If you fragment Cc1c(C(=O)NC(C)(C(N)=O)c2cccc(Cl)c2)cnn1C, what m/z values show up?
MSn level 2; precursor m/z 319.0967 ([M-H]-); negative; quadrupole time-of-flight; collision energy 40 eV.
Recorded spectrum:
95.062 100 C5H7N2-
111.000 6 C6H4Cl-
180.021 8 C9H7ClNO-
276.090 4 C14H15ClN3O-
